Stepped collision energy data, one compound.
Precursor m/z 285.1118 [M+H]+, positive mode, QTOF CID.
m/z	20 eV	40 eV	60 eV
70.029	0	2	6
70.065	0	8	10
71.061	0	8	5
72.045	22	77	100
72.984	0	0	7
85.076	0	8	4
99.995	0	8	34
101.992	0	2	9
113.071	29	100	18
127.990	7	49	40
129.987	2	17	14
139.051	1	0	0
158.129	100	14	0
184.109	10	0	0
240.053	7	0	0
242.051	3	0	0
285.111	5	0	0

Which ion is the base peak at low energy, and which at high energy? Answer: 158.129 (C7H16N3O+) and 72.045 (C3H6NO+), respectively.
Fragments	184.109 C8H14N3O2+; 158.129 C7H16N3O+; 127.990 C5H3ClNO+; 113.071 C5H9N2O+; 99.995 C4H3ClN+; 72.045 C3H6NO+; 70.065 C4H8N+
Formula	C12H17ClN4O2
Smiles	CN(C)C(=O)N1CCN(C(=O)c2cc(Cl)c[nH]2)CC1
